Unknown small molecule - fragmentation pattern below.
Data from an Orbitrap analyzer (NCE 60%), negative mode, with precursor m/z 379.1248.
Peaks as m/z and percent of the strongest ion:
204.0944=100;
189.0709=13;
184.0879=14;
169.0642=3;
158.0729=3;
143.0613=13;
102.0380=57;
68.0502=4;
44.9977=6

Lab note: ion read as [M+HCOO]-, so M = 379.1248 - 44.9982 = 334.1266 Da.
Of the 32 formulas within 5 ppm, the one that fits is C16H19FN4OS (+0.7 ppm, RDBE 9).
Here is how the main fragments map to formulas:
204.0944 C11H11FN3-, loss of C6H9NO3S
184.0879 C11H10N3-, loss of C6H10FNO3S
102.0380 C4H8NS-, loss of C13H12FN3O3
68.0502 C4H6N-, loss of C13H14FN3O3S
Cleavage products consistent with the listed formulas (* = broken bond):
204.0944 *Nc1ccc(-n2nc(C)cc2C)c(F)c1
184.0879 *Nc1ccc(-n2nc(C)cc2C)c(*)c1
102.0380 *N1CCSCC1
Formula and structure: C16H19FN4OS; Cc1cc(C)n(-c2ccc(NC(=O)N3CCSCC3)cc2F)n1
